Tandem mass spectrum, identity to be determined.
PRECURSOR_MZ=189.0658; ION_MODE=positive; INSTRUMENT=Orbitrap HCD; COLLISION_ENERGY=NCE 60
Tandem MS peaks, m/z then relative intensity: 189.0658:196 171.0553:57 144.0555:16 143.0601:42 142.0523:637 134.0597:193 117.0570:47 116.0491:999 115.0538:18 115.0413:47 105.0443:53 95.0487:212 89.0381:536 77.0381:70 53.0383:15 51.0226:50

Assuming [M+H]+, what neutral mass results? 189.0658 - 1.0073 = 188.0585 Da.
We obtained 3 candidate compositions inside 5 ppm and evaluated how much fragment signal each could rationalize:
C10H8N2O2 -0.3 ppm, 99%
C7H12ClF3 +3.0 ppm, 0%
C5H9ClN6 +4.3 ppm, 2%
C5H9ClN6 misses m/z 142.0523; C10H8N2O2 gets it as C9H6N2+.
The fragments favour C10H8N2O2 (-0.3 ppm; RDBE 8).
Peak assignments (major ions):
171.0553 C10H7N2O+, loss of water (H2O)
143.0601 C9H7N2+, loss of formic acid (or H2O + CO) (CH2O2)
142.0523 C9H6N2+, loss of CH3O2
77.0381 C6H5+, loss of C4H4N2O2; phenyl
Q: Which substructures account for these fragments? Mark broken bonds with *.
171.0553 *C(=O)c1ccn(-c2ccccc2)n1
143.0601 *c1ccn(-c2ccccc2)n1
142.0523 *c1ccn(-c2ccccc2)n1
77.0381 *c1ccccc1
All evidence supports C10H8N2O2 with the connectivity O=C(O)c1ccn(-c2ccccc2)n1.
